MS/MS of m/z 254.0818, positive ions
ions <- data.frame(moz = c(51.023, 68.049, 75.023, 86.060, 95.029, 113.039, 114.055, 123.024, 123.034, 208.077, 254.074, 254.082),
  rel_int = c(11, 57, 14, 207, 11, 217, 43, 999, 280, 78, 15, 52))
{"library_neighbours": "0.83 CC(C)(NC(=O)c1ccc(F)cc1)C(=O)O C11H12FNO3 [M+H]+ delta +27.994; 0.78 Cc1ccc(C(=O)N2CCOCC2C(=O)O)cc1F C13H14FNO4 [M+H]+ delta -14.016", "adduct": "[M+H]+", "formula": "C12H12FNO4", "precursor_ion": "C12H13FNO4+", "fragments": "208.077 C11H11FNO2+, 123.024 C7H4FO+, 114.055 C5H8NO2+, 86.060 C4H8NO+, 68.049 C4H6N+", "neutral_losses": "CH2O2 (formic acid (or H2O + CO)) to 208.077", "smiles": "O=C(O)C1CC(O)CN1C(=O)c1ccc(F)cc1", "instrument": "Orbitrap ID-X", "collision_energy": "merged NCE 20/30/60"}
